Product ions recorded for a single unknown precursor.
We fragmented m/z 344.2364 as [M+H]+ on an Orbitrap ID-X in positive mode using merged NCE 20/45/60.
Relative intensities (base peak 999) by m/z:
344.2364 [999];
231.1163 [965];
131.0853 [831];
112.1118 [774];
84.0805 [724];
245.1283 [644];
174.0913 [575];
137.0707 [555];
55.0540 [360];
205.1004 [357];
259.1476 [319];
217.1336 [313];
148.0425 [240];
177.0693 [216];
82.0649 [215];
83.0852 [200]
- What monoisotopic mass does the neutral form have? 343.2293
- Elemental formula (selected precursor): C17H34N3O2S+
- Fragmentation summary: 231.1163 C10H19N2O2S+, 205.1004 C8H17N2O2S+, 112.1118 C7H14N+, 84.0805 C5H10N+, 55.0540 C4H7+
- Fragment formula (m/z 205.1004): C8H17N2O2S+
- Which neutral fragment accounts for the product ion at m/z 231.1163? C7H15N
- Key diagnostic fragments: 84.0805 = tetrahydropyridinium (piperidine type)
- Which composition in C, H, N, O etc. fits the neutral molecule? C17H33N3O2S
- What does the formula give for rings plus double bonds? 3
- List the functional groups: tertiary amine, sulfonamide, piperidine
- Translate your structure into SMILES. CC1CC(C)CN(S(=O)(=O)N2CCC(N3CCCCC3)CC2)C1
